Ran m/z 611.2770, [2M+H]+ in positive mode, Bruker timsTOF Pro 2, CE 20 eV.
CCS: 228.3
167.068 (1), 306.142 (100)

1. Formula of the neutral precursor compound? C16H17F2N3O
2. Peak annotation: 306.142 C16H18F2N3O+
